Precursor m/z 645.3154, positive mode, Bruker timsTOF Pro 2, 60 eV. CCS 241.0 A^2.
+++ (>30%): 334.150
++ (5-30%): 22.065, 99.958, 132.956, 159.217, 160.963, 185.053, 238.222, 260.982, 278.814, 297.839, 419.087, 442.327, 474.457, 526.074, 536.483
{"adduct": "[2M+Na]+", "formula": "C18H21N3O2"}
